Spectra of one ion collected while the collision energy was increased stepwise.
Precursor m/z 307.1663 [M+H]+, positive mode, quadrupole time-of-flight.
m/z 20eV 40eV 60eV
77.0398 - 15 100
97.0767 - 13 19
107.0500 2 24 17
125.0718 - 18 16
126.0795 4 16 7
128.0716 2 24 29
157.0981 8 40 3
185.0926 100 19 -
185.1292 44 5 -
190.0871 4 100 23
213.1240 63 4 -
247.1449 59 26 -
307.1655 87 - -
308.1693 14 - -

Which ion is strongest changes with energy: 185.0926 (C8H13N2O3+) at the low end, 77.0398 (C6H5+) at the high end.
fragments: 247.1449 C14H19N2O2+, 213.1240 C10H17N2O3+, 190.0871 C11H12NO2+, 185.1292 C9H17N2O2+, 185.0926 C8H13N2O3+, 157.0981 C7H13N2O2+, 128.0716 C6H10NO2+, 126.0795 C6H10N2O+
formula: C16H22N2O4
smiles: N1(C(=O)Oc2ccccc2)CCCN(C(C)C(=O)OC)CC1
